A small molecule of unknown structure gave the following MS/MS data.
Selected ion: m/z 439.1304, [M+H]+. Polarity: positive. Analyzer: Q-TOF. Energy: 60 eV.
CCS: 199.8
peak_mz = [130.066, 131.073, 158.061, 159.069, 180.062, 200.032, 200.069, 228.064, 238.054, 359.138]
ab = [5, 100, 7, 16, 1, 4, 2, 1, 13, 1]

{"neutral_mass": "438.1225", "precursor_ion": "C21H22F3N2O3S+", "fragments": "238.054 C11H12NO3S+, 200.032 C9H5F3NO+, 131.073 C9H9N+, 130.066 C9H8N+", "formula": "C21H21F3N2O3S", "rdbe": "11", "groups": "amide; aniline nitrogen; sulfonamide; benzene ring; trifluoromethyl", "smiles": "CS(=O)(=O)N1CCCc2cc(C(=O)N3CCCc4cc(C(F)(F)F)ccc43)ccc21"}
